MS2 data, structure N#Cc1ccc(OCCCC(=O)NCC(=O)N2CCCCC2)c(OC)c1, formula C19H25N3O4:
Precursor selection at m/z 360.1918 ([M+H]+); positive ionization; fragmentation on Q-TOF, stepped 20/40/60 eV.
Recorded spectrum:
Tall, over 30%: 86.0971 [C5H12N+], 218.0823 [C12H12NO3+], 275.1032 [C14H15N2O4+]. Medium, 5 to 30%: 143.1186 [C7H15N2O+], 150.0556 [C8H8NO2+], 211.1448 [C11H19N2O2+], 247.1083 [C13H15N2O3+], 360.1930 [C19H26N3O4+].
Ion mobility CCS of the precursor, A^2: 182.9
